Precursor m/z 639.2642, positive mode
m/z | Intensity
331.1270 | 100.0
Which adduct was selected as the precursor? [2M+Na]+. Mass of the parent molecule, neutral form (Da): 308.1372. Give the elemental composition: C15H20N2O5. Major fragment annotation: 331.1270 C15H20N2NaO5+. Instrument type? Bruker timsTOF Pro 2. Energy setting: 20/40/60 eV combined. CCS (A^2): 252.7.
